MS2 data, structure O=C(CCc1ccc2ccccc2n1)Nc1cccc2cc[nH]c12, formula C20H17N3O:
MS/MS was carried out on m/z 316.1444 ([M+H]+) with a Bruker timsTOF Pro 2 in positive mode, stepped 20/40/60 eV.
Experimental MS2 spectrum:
peak_mz | norm. int. [%] | label
:-: | :-: | :-:
128.0501 | 24.4 | C9H6N+
142.0662 | 4.8 | C10H8N+
156.0817 | 51.8 | C11H10N+
184.0770 | 100.0 | C12H10NO+
316.1452 | 9.4 | C20H18N3O+
